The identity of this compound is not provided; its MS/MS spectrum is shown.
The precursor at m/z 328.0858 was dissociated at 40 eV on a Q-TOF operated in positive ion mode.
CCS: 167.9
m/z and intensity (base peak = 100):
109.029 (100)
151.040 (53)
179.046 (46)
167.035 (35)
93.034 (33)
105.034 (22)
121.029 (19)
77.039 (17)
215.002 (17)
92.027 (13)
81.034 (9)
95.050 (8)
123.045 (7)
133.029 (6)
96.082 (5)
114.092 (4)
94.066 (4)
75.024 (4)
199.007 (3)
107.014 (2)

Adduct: [M+H]+
Formula: C14H17NO6S
Groups: carboxylic acid; sulfonamide; benzene ring
Smiles: O=C(O)COc1ccc(S(=O)(=O)N2CCC23CCOC3)cc1
Name: 2-(4-{6-oxa-1-azaspiro[3.4]octane-1-sulfonyl}phenoxy)acetic acid
